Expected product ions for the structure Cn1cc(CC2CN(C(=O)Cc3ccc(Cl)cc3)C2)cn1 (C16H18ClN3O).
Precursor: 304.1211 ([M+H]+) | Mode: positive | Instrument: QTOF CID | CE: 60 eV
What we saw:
dominant, above 30% of base peak | 95.0613, 125.0157
intermediate, 5-30% | 77.0394, 89.0393, 93.0579, 94.0657, 99.0001, 119.0609
minor, below 5% | 80.0503, 91.0544, 92.0499, 105.0452, 106.0654, 121.0763, 135.0920
CCS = 166.0
